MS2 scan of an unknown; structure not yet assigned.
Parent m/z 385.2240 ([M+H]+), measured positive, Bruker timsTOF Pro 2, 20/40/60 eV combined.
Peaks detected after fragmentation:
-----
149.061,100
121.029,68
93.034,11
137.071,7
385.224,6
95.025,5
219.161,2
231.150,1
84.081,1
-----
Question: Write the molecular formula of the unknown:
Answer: C21H28N4O3
Question: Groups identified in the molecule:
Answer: amide, benzene ring, piperidine, pyrazole
Question: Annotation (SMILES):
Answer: CCCn1cc(C(=O)NC2CCN(C(=O)c3ccc(OCC)cc3)CC2)cn1
